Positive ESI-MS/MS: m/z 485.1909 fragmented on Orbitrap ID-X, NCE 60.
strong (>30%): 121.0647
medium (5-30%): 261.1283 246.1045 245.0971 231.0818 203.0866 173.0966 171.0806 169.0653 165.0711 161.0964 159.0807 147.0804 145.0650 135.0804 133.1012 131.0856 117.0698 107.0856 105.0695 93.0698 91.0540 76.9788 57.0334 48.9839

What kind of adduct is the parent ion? [M+H]+
What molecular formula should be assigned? C25H31ClF2O5
Putative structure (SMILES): CCC(=O)OC1(C(=O)CCl)C(C)CC2C3CC(F)C4=CC(=O)C=CC4(C)C3(F)C(O)CC21C
Assigned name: Halobetasol propionate
